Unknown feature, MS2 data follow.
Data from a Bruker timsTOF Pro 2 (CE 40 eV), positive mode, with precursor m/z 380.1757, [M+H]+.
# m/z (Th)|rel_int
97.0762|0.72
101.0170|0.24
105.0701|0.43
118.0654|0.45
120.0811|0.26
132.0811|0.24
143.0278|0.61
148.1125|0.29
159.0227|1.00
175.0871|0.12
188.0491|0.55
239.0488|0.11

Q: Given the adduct [M+H]+, what is the neutral mass? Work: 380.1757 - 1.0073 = 379.1684 Da.
76 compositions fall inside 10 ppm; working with C17H25N5O3S (+1.6 ppm; RDBE 8).
Interpreting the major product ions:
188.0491 C6H10N3O2S+, loss of C11H16N2O
148.1125 C10H14N+, loss of C7H12N4O3S
143.0278 C5H7N2OS+, loss of C12H19N3O2
120.0811 C8H10N+, loss of C9H16N4O3S
118.0654 C8H8N+, loss of C9H18N4O3S
105.0701 C8H9+, loss of C9H17N5O3S
97.0762 C5H9N2+, loss of C12H17N3O3S
Which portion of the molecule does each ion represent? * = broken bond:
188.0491 *CNS(=O)(=O)c1cn(C)c(C)n1
148.1125 *Cc1ccccc1CN(C)C
105.0701 *Cc1ccccc1C*
97.0762 *c1cn(C)c(C)n1
These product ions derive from C(=O)(CNS(=O)(=O)c1cn(C)c(C)n1)NCc1ccccc1CN(C)C, molecular formula C17H25N5O3S.
